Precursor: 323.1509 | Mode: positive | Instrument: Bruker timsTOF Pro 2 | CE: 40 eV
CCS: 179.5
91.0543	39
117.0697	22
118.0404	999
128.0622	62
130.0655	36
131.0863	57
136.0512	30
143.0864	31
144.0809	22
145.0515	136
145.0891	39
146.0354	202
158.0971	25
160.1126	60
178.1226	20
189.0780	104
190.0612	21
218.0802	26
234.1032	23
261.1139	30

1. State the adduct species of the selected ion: [M+H]+
2. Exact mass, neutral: 322.1430
3. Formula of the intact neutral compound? C18H18N4O2
4. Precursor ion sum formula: C18H19N4O2+
5. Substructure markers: 91.0543 = benzyl/tropylium
6. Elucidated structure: Cc1ccccc1C1CN(C(=O)c2ccc3nc[nH]c3n2)CCO1
